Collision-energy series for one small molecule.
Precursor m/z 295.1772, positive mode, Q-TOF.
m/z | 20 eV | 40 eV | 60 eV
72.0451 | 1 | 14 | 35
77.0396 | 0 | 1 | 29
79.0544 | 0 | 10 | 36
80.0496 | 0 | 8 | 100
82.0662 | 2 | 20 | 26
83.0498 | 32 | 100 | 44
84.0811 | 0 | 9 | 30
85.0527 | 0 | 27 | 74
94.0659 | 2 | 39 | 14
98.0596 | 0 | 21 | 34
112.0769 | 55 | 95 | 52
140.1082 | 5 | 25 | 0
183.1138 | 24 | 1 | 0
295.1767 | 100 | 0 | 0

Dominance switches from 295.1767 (C14H23N4O3+) to 80.0496 (C5H6N+) across the collision energy range.
{"adduct": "[M+H]+", "formula": "C14H22N4O3", "smiles": "O=C(Cn1cc(CCCO)nn1)N1CCOCC1C1CC1"}
